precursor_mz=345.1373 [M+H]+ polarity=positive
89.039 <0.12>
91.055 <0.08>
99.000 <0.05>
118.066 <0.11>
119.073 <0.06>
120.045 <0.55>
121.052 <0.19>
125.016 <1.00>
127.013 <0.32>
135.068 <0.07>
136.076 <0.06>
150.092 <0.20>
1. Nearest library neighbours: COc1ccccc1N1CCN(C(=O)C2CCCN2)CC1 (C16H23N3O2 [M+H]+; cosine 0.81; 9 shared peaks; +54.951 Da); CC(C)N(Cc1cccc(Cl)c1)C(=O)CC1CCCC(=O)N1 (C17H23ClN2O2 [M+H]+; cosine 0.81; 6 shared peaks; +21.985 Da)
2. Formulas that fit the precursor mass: C19H21ClN2O2 (+2.5 ppm), C9H19ClF2N8O2 (+3.7 ppm), C12H17F5N4O2 (+8.3 ppm); 72 CHNOPSFCl formulas within 10 ppm
3. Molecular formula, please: C19H21ClN2O2
4. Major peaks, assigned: 150.092 C9H12NO+; 125.016 C7H6Cl+; 120.045 C7H6NO+; 118.066 C8H8N+; 89.039 C7H5+
5. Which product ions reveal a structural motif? 125.016 = chlorobenzyl; 91.055 = benzyl/tropylium
6. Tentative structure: COc1ccccc1N1CCN(C(=O)Cc2ccccc2Cl)CC1
7. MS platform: Bruker timsTOF Pro 2
8. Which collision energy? 60 eV
9. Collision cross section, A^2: 179.3
